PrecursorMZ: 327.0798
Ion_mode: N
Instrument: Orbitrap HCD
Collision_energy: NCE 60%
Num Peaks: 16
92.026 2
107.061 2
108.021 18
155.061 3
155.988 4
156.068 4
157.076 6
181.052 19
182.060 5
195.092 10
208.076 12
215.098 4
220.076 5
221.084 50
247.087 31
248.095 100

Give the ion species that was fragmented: [M-H]-. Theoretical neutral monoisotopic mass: 328.0882. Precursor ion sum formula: C17H15N2O3S-. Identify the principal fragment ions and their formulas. 157.076 C10H9N2-, 155.988 C6H4O3S-. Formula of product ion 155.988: C6H4O3S-. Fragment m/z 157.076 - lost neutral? C7H6O3S. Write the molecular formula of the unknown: C17H16N2O3S. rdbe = 11. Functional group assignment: methoxy; aniline nitrogen; sulfonamide; benzene ring. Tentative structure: COc1ccc(S(=O)(=O)Nc2ccc(-n3cccc3)cc2)cc1.
